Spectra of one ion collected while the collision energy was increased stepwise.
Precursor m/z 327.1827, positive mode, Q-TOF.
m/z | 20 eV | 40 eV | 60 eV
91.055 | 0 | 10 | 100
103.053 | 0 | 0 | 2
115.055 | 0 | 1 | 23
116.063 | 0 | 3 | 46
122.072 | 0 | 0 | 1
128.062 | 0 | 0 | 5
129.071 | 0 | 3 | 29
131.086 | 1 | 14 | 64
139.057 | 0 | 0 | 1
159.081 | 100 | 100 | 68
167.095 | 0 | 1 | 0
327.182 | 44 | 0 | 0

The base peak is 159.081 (C11H11O+) when the collision energy is low and 91.055 (C7H7+) when it is high.
{"adduct": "[M+H]+", "fragments": "159.081 C11H11O+; 131.086 C10H11+; 129.071 C10H9+; 116.063 C9H8+; 115.055 C9H7+; 91.055 C7H7+", "formula": "C18H22N4O2", "smiles": "O=C(c1ccc2c(c1)CCCC2)N1CCCCC1c1nc(=O)[nH][nH]1", "name": "5-[1-(5,6,7,8-tetrahydronaphthalene-2-carbonyl)piperidin-2-yl]-2,3-dihydro-1H-1,2,4-triazol-3-one"}
